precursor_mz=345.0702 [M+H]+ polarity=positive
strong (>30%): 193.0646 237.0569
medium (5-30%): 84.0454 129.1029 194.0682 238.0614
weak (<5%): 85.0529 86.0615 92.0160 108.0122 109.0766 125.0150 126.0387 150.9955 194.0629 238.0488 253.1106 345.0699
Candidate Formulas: C8H15F2N6O3PS (-0.8 ppm), C12H22ClO5PS (+4.4 ppm), C12H16N4O4S2 (+4.7 ppm), C17H13F5S (-8.4 ppm), C14H17O8P (-9.2 ppm); 122 CHNOPSFCl formulas within 10 ppm
Formula: C12H16N4O4S2
Smiles: CN(C)S(=O)(=O)N1CCOCC1c1nc(-c2cccs2)no1
Instrument: Bruker timsTOF Pro 2
Collision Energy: 20 eV
